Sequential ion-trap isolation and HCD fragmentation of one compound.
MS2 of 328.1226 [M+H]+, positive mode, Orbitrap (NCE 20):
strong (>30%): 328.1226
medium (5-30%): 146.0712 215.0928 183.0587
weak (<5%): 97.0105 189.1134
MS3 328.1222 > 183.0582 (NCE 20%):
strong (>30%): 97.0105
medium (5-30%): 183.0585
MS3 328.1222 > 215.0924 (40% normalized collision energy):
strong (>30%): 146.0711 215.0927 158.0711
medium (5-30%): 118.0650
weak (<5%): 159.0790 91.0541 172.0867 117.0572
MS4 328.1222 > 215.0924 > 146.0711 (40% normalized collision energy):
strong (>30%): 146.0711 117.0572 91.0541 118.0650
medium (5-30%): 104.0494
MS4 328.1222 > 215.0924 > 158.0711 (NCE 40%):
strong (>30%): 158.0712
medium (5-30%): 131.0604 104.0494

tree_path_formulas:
C16H18N5OS+ -(C8H7N3)-> C8H11N2OS+
C16H18N5OS+ -(C5H7NS)-> C11H11N4O+ -(C3H3NO)-> C8H8N3+
C16H18N5OS+ -(C5H7NS)-> C11H11N4O+ -(C2H3NO)-> C9H8N3+
Question: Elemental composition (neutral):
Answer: C16H17N5OS
Question: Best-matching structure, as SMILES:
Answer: O=C(NCCn1cc(-c2ccncc2)cn1)NCc1cccs1
